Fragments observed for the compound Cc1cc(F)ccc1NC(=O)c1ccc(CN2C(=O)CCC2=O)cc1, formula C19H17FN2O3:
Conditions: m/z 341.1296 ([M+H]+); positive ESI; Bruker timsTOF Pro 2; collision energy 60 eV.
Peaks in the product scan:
intermediate (5-30%): 77.038 [C6H5+]; 118.042 [C8H6O+]; 216.066 [C12H10NO3+]
dominant (30-100%): 89.038 [C7H5+]; 90.047 [C7H6+]; 105.034 [C7H5O+]; 106.066 [C7H8N+]; 107.049 [C7H7O+]
